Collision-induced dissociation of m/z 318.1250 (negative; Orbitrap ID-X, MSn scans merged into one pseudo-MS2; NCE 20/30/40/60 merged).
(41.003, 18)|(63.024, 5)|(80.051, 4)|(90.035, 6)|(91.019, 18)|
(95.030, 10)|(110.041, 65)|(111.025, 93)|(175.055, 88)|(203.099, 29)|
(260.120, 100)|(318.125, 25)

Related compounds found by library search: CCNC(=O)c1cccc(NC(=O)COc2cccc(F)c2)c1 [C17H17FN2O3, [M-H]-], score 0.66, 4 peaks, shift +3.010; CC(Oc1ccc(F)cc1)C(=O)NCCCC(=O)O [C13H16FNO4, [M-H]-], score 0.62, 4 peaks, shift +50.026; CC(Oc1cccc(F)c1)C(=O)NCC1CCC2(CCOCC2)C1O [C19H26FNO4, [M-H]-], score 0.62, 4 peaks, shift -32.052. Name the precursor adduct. [M-H]-. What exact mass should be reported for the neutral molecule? 319.1332. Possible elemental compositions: C19H17N3O2 (+0.6 ppm), C13H23Cl2N5 (-2.4 ppm), C16H18FN3O3 (-3.0 ppm); 21 CHNOPSFCl formulas within 5 ppm. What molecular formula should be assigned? C16H18FN3O3. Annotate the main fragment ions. 260.120 C14H15FN3O-, 111.025 C6H4FO-, 41.003 C2HO-. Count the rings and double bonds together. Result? 9. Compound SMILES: O=C(COc1ccc(F)cc1)Nc1cnn(C2CCOCC2)c1.
